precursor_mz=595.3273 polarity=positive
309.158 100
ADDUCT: [2M+Na]+
FORMULA: C17H22N2O2
RDBE: 8
INSTRUMENT: Bruker timsTOF Pro 2
COLLISION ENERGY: 40 eV
CCS: 230.8
